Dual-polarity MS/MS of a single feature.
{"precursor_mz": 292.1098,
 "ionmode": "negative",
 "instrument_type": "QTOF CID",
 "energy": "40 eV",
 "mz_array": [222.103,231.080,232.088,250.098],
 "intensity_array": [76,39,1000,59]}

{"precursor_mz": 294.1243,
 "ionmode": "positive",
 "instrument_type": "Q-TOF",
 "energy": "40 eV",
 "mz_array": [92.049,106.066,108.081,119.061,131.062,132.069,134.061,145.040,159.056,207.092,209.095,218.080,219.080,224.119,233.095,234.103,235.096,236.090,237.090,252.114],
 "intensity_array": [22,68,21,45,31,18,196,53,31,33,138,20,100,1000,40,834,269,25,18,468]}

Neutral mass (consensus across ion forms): 293.1171 from 292.1098 as [M-H]-, 293.1170 from 294.1243 as [M+H]+
Formula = C17H15N3O2
Fragments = from the [M-H]- precursor, 250.098 C15H12N3O-; 232.088 C15H10N3-; 222.103 C14H12N3-
Smiles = c12ccccc1nc(O)c(-c1ccc(C)cc1NC(C)=O)n2
